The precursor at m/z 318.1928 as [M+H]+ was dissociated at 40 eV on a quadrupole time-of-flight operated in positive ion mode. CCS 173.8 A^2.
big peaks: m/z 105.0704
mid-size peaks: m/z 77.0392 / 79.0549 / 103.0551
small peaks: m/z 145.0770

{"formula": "C16H23N5O2", "groups": "alcohol; methoxy; benzene ring; piperidine", "smiles": "C1CN(c2nnnn2Cc2cccc(C)c2)CCC1(CO)OC"}
